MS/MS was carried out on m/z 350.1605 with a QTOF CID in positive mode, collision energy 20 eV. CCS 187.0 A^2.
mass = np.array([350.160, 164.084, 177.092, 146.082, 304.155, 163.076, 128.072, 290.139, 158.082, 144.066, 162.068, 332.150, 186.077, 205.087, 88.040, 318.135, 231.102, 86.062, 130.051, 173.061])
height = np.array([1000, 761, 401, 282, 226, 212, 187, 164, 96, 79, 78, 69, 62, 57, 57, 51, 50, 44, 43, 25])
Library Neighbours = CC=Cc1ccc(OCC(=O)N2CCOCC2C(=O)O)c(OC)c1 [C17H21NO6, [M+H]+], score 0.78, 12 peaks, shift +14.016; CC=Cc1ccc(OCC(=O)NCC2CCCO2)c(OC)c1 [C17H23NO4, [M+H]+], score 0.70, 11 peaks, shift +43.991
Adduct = [M+H]+
Neutral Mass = 349.1525
Candidate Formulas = C19H27NOS2 (-0.5 ppm), C18H23NO6 (+2.0 ppm), C14H25ClFN5S (+8.3 ppm), C22H23NOS (+9.1 ppm); 54 CHNOPSFCl formulas within 10 ppm
Formula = C18H23NO6
Smiles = CC=Cc1ccc(OCC(=O)N2CCOC(CC(=O)O)C2)c(OC)c1
